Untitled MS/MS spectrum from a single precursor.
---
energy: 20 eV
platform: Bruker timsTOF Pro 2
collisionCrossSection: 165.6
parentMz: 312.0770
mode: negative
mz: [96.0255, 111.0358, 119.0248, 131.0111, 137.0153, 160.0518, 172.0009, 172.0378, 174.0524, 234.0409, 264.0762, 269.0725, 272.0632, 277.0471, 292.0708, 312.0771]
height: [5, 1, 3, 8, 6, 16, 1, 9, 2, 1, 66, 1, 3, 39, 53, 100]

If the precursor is [M-H]-, then M = 312.0770 + 1.0073 = 313.0843 Da.
Of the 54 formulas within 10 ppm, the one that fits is C14H11F4N3O (+1.4 ppm, RDBE 9).
The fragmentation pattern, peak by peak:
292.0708 C14H9F3N3O-, loss of hydrogen fluoride (FH)
277.0471 C13H6F3N3O-, loss of CH4F
172.0378 C8H5F3N-, loss of C6H5FN2O
160.0518 C8H6N3O-, loss of C6H4F4
137.0153 C6H2FN2O-, loss of C8H8F3N
131.0111 C6H2F3-, loss of C8H8FN3O
96.0255 C5H3FN-, loss of C9H7F3N2O
Proposed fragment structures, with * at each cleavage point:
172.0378 *N(C)Cc1cc(F)c(F)c(F)c1
160.0518 *CN(C)C(=O)Nc1ccncc1*
137.0153 *C(=O)Nc1ccncc1F
131.0111 *c1cc(F)c(F)c(F)c1
In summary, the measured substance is c1(F)c(F)cc(CN(C)C(=O)Nc2ccncc2F)cc1F, of composition C14H11F4N3O.
